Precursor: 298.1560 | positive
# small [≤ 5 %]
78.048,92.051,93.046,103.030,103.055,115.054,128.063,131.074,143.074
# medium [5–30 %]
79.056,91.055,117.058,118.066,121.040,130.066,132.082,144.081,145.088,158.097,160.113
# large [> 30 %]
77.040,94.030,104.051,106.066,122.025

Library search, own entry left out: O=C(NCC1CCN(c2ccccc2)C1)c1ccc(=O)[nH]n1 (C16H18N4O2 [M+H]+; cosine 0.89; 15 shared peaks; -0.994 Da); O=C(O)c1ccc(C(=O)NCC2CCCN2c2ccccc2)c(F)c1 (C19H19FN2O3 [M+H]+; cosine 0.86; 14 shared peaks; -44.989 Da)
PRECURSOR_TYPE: [M+H]+
MONOISOTOPIC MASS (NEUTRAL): 297.1477
Molecular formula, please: C17H19N3O2
Main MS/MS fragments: 122.025 C6H4NO2+, 106.066 C7H8N+, 77.040 C6H5+
SMILES: O=C(NC1CCN(c2ccccc2)CC1)c1cccnc1O
MS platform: Bruker timsTOF Pro 2
CE: 60 eV
